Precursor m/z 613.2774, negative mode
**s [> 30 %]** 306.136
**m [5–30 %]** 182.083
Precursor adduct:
[2M-H]-
Which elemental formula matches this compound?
C16H21NO5
Can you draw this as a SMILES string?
COc1ccccc1OCCC(=O)N1CCCC(C(=O)O)C1
MS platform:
Bruker timsTOF Pro 2
Collision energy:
20 eV
CCS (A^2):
240.4
